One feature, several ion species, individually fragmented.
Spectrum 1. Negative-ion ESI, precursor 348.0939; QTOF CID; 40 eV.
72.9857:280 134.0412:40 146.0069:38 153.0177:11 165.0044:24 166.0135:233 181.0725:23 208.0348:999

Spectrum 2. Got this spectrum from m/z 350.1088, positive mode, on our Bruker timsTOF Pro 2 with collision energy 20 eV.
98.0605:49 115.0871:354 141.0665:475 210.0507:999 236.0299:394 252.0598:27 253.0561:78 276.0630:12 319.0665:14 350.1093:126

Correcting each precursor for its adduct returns 349.1012 from 348.0939 as [M-H]-, 349.1015 from 350.1088 as [M+H]+.
What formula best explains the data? C15H16FN5O2S
Major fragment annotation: from the [M+H]+ precursor, 253.0561 C10H10FN4OS+; 236.0299 C10H7FN3OS+; 210.0507 C9H9FN3S+; 141.0665 C6H9N2O2+; 115.0871 C5H11N2O+
Deduced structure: CN1CC(NC(=O)Nc2nnc(Cc3cccc(F)c3)s2)CC1=O
